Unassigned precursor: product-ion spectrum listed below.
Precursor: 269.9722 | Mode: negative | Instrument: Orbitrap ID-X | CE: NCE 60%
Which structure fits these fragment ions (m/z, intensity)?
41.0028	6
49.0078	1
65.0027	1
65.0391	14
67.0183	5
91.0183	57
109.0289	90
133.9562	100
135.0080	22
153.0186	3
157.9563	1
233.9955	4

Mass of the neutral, [M-H]- basis: 269.9722 + 1.0073 = 270.9795 Da
14 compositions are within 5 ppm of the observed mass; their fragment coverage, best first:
C10H7ClNO4P -2.4 ppm, 100%
C11H7Cl2NO3 -3.0 ppm, 99%
C6H5F3N3O2PS +1.0 ppm, 98%
C5H8Cl2N5O2P +0.8 ppm, 68%
C9H9Cl2F2NS -2.2 ppm, 66%
Tied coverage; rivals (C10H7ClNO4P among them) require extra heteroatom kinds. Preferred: C11H7Cl2NO3, -3.0 ppm, RDBE 8.
Identify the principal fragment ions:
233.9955 C11H5ClNO3-, loss of hydrogen chloride (ClH)
135.0080 C7H3O3-, loss of C4H3Cl2N
133.9562 C4H2Cl2N-, loss of C7H4O3
109.0289 C6H5O2-, loss of C5HCl2NO
91.0183 C6H3O-, loss of C5H3Cl2NO2
65.0391 C5H5-, loss of C6HCl2NO3
Suggested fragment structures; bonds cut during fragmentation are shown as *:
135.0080 *C(=O)c1c(O)cccc1O
133.9562 *c1cc(Cl)c(Cl)[nH]1
109.0289 *c1c(O)cccc1O
Compound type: Organooxygen compounds
Which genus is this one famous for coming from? Pseudomonas
Record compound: Pyoluteorin [C11H7Cl2NO3] O=C(c1cc(Cl)c(Cl)[nH]1)c1c(O)cccc1O
